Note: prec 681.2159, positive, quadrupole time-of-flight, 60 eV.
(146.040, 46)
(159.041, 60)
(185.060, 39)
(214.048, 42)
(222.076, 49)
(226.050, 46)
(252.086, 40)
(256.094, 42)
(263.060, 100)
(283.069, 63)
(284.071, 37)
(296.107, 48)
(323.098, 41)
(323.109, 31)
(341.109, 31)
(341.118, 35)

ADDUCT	[2M+H]+
FORMULA	C16H15F3N2O3
SMILES	CC1COC(c2cccc(C(F)(F)F)c2)CN1C(=O)c1ccon1
